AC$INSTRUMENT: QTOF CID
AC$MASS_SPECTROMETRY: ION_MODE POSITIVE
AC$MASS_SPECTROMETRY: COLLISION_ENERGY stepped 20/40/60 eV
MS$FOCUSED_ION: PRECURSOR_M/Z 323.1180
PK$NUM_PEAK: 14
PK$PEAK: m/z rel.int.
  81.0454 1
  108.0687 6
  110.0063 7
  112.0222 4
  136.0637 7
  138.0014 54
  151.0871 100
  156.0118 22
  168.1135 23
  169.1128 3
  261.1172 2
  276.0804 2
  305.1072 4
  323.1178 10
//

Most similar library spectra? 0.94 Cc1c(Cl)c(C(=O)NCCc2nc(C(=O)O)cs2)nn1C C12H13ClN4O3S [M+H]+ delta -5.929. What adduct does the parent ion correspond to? [M+H]+. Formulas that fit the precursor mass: C14H18N4O3S (+2.4 ppm), C12H20F2N4S2 (+3.0 ppm), C11H17ClF2N6O (-4.1 ppm); 62 CHNOPSFCl formulas within 10 ppm. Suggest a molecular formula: C14H18N4O3S. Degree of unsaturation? 8. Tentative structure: CC(C)c1cc(C(=O)NCCc2nc(C(=O)O)cs2)nn1C.
